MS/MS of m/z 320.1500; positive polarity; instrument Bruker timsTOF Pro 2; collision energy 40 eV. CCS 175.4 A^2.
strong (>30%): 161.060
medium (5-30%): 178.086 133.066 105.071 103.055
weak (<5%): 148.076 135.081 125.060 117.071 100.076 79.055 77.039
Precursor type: [M+H]+. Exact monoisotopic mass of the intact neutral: 319.1420. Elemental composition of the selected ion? C17H22NO5+. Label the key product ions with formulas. 178.086 C10H12NO2+; 161.060 C10H9O2+; 133.066 C9H9O+; 105.071 C8H9+; 103.055 C8H7+. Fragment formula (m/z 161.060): C10H9O2+. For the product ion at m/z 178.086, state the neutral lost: C7H10O3. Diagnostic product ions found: 77.039 = phenyl. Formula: C17H21NO5. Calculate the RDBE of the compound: 8. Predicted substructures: carboxylic acid; amide; benzene ring. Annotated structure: O=C(O)CC1(NC(=O)c2ccc3c(c2)CCOC3)CCOCC1.
